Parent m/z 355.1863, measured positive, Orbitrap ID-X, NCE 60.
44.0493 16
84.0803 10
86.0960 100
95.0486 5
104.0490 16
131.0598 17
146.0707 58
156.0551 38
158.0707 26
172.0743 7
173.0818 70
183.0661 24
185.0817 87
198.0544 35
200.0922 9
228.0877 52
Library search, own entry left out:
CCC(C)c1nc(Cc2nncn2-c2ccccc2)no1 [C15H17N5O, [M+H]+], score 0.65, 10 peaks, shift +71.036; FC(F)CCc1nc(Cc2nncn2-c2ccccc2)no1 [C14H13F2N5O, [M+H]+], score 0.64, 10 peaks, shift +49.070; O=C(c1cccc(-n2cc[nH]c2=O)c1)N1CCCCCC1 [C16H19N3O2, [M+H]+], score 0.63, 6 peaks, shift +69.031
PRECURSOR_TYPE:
[M+H]+
Formula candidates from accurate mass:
C17H32ClFO2S (-1.5 ppm), C19H31O2PS (+2.2 ppm), C18H22N6O2 (-4.0 ppm), C17H29ClF2O3 (+4.8 ppm); 27 CHNOPSFCl formulas within 5 ppm
Composition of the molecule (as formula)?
C18H22N6O2
Major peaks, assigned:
228.0877 C11H10N5O+, 158.0707 C9H8N3+, 156.0551 C9H6N3+, 146.0707 C8H8N3+, 131.0598 C8H7N2+, 86.0960 C5H12N+, 84.0803 C5H10N+, 44.0493 C2H6N+
Any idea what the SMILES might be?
CC(=O)NC(CC(C)C)c1nc(Cc2nncn2-c2ccccc2)no1
